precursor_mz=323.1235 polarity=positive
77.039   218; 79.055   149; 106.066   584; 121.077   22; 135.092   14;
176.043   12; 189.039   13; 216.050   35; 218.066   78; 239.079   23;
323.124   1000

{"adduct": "[M+H]+", "formula": "C14H13F3N6", "name": "N-methyl-N-[(5-methylpyridin-2-yl)methyl]-5-(trifluoromethyl)-[1,2,4]triazolo[1,5-a]pyrimidin-7-amine", "smiles": "Cc1ccc(CN(C)c2cc(C(F)(F)F)nc3ncnn23)nc1", "instrument": "Bruker timsTOF Pro 2", "collision_energy": "20/40/60 eV combined", "ccs": "170.3"}
